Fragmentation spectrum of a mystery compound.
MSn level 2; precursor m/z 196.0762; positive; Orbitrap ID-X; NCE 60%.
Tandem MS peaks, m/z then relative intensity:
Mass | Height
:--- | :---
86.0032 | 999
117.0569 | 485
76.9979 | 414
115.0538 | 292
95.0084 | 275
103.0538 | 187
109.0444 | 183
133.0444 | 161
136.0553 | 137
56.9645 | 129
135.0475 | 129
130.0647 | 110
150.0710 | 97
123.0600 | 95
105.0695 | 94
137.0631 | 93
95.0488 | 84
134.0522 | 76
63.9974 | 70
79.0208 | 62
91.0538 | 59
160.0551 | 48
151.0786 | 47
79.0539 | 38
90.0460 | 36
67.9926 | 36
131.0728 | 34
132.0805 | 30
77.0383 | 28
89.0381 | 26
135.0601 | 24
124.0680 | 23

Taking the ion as [M+H]+, the neutral mass is 196.0762 - 1.0073 = 195.0689 Da.
The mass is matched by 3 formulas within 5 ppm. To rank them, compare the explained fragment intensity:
C10H10FNO2 -3.2 ppm, 78%
C13H9NO +2.6 ppm, 33%
C5H11ClFN5 +1.1 ppm, 30%
Discriminating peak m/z 109.0444: C10H10FNO2 explains as C7H6F+; C13H9NO has no candidate.
Fragment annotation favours C10H10FNO2, with a -3.2 ppm error and RDBE of 6.
Here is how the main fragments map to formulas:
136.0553 C8H7FN+, loss of C2H4O2
135.0475 C8H6FN+, loss of C2H5O2
133.0444 C9H6F+, loss of CH5NO2
117.0569 C8H7N+, loss of C2H4FO2
115.0538 C9H7+, loss of CH4FNO2
109.0444 C7H6F+, loss of C3H5NO2; fluorobenzyl
103.0538 C8H7+, loss of C2H4FNO2
Everything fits O=C(O)c1c(F)ccc2c1CNCC2, a C10H10FNO2 molecule.
